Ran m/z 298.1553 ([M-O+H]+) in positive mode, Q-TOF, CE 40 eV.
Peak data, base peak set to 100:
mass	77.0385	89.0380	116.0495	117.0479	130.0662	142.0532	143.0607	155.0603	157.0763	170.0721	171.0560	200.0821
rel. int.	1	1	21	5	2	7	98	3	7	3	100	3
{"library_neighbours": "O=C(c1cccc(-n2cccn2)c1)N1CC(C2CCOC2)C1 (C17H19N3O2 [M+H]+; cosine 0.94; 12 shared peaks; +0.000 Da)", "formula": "C17H19N3O3", "smiles": "O=C(OCCN1CCCCC1=O)c1ccc(-n2ccnc2)cc1"}
